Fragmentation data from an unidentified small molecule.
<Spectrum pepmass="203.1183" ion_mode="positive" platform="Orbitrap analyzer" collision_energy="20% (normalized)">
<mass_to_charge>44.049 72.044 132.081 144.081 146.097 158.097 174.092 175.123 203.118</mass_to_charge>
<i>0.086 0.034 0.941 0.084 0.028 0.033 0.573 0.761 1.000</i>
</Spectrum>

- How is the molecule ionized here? [M+H]+
- Neutral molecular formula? C12H14N2O
- SMILES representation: C1(=O)CNCC2c3ccccc3CCN12
- Which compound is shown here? L-Praziquanamine
